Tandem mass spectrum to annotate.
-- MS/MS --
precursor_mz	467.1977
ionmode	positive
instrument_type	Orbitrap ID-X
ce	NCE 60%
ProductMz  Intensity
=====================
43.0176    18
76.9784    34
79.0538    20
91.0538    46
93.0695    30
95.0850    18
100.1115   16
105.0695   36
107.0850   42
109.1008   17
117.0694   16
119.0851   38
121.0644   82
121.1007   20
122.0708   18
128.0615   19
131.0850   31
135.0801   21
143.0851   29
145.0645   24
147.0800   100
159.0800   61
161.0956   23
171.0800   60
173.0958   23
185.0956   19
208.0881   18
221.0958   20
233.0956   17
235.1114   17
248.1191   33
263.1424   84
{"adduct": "[M+H]+", "formula": "C25H32ClFO5", "smiles": "CCC(=O)OC1(C(=O)CCl)C(C)CC2C3CCC4=CC(=O)C=CC4(C)C3(F)C(O)CC21C", "name": "Clobetasol propionate"}
